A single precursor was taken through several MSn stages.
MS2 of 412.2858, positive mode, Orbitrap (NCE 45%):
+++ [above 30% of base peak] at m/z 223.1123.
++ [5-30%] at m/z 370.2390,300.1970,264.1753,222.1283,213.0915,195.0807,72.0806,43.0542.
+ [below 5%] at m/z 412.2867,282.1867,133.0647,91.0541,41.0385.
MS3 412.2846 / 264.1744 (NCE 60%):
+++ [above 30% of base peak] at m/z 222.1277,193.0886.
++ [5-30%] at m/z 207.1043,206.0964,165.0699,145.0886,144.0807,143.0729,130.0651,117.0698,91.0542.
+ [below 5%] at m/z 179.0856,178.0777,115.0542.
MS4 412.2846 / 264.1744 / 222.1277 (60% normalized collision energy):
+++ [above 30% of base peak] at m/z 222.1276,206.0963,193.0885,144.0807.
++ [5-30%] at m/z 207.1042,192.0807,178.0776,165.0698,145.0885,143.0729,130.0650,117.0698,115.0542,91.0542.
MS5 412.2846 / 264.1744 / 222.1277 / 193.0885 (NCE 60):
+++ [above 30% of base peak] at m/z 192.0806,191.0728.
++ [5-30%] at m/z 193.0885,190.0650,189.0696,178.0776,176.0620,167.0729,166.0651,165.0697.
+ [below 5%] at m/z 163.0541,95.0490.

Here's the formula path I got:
C26H38NO3+, minus C7H16O3 gives C19H22N+, minus C3H6 gives C16H16N+, minus C2H5 gives C14H11N+
1. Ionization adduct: [M+H]+
2. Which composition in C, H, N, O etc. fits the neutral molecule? C26H37NO3
3. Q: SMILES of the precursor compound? CC(C)C(=O)Oc1ccc(CO)cc1C(CCN(C(C)C)C(C)C)c1ccccc1
4. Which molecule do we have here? Fesoterodine
